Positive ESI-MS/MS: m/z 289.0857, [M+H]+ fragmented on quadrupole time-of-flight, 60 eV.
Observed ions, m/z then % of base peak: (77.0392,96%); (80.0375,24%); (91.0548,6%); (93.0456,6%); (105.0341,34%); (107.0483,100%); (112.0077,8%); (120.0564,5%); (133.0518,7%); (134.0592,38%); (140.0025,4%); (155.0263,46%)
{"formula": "C14H13ClN4O", "smiles": "COc1ccc(CNc2cnc3[nH]ncc3c2)cc1Cl"}
